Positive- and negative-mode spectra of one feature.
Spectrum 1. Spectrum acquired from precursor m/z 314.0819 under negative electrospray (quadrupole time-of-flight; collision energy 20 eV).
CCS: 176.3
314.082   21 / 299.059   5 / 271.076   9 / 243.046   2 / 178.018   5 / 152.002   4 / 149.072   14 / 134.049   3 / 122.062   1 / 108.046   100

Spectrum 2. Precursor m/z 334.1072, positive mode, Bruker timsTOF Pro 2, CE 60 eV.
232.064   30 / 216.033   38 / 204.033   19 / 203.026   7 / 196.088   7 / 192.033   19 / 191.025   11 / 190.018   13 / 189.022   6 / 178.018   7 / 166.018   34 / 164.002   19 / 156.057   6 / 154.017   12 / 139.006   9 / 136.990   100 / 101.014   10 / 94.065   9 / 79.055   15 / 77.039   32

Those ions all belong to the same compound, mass 333.0997 from 314.0819 as [M-H-H2O]-; 333.0999 from 334.1072 as [M+H]+.
{"formula": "C15H16ClN5O2", "fragments": "from the [M+H]+ precursor, 232.064 C12H11ClN3+; 216.033 C11H7ClN3+; 166.018 C7H5ClN3+; 164.002 C7H3ClN3+; 136.990 C6H2ClN2+", "name": "3-chloro-6-{3-hydroxy-3-[(3-methyl-1,2,4-oxadiazol-5-yl)methyl]piperidin-1-yl}pyridine-2-carbonitrile", "smiles": "Cc1noc(CC2(O)CCCN(c3ccc(Cl)c(C#N)n3)C2)n1"}
